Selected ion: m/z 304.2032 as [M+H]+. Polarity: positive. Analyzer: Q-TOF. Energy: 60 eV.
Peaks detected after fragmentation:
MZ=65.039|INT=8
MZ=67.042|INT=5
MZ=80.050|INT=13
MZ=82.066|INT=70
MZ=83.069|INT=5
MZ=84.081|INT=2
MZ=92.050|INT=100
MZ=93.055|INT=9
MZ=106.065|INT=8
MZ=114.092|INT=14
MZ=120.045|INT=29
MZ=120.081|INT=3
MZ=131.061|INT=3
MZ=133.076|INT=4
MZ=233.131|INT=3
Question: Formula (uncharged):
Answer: C17H25N3O2
Question: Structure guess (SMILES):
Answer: COC1CC(CN2CCCC2)N(C(=O)Cc2cccnc2)C1
